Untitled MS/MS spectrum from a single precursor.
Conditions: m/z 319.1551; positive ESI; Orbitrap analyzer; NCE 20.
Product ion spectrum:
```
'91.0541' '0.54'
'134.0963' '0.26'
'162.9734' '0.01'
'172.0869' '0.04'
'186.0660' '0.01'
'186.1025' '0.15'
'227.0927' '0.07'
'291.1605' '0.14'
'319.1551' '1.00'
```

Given [M+H]+, one obtains M = 319.1551 - 1.0073 = 318.1478 Da.
Candidates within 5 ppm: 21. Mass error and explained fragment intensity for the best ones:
C9H16F2N10O +0.5 ppm, 99%
C19H18N4O -0.7 ppm, 99%
C16H19FN4O2 -4.3 ppm, 88%
Coverage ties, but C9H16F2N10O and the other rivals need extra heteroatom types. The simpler C19H18N4O is right (-0.7 ppm; RDBE 13).
Fragment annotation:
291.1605 C18H19N4+, loss of carbon monoxide (CO)
227.0927 C12H11N4O+, loss of toluene (C7H8)
186.1025 C11H12N3+, loss of C8H7NO
134.0963 C9H12N+, loss of C10H7N3O
91.0541 C7H7+, loss of C12H12N4O; benzyl/tropylium
Verdict: O=C1CN(c2cnc3ccccc3n2)CCN1Cc1ccccc1 (formula C19H18N4O).
